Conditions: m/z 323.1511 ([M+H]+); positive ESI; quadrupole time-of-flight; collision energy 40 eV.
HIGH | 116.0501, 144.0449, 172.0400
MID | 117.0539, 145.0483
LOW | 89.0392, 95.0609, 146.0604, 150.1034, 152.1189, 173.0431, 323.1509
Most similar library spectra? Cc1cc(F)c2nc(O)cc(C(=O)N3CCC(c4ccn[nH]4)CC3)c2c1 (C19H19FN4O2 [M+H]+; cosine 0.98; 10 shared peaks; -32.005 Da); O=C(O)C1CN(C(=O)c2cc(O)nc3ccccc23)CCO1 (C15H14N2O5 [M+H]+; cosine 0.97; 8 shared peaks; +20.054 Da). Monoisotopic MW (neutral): 322.1430. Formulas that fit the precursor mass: C15H19FN4O3 (-0.9 ppm), C18H18N4O2 (+2.6 ppm), C13H18F4N4O (+6.7 ppm); 39 CHNOPSFCl formulas within 10 ppm. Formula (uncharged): C18H18N4O2. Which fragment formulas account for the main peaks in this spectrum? 172.0400 C10H6NO2+; 150.1034 C8H12N3+; 144.0449 C9H6NO+; 116.0501 C8H6N+; 95.0609 C5H7N2+. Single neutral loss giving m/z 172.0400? C8H13N3. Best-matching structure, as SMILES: O=C(c1cc(O)nc2ccccc12)N1CCC(c2ccn[nH]2)CC1.
